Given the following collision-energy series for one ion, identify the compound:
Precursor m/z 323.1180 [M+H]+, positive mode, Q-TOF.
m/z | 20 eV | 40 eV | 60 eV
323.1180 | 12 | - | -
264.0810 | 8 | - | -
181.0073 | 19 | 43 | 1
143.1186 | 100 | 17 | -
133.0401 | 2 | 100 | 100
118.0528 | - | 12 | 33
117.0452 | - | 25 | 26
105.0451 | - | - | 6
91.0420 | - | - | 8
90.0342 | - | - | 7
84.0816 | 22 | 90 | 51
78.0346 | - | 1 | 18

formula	C14H18N4O3S
smiles	n1cccc2c(S(=O)(=O)N3CCCCC3C(=O)NC)c[nH]c12
